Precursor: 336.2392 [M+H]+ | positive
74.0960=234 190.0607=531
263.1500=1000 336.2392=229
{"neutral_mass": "335.2321", "candidate_formulas": "C17H29N5O2 (-0.6 ppm), C17H37NOS2 (+0.8 ppm), C16H33NO6 (+3.4 ppm), C14H30FN5O3 (-4.0 ppm); 5 CHNOPSFCl formulas within 5 ppm", "formula": "C17H29N5O2", "fragments": "263.1500 C13H19N4O2+; 190.0607 C9H8N3O2+; 74.0960 C4H12N+", "neutral_losses": "C4H11N (diethylamine) to 263.1500", "smiles": "CCN(CC)C(=O)Nc1cc(NC(=O)N(CC)CC)c(C)nc1C", "instrument": "Orbitrap ID-X", "collision_energy": "NCE 20%"}
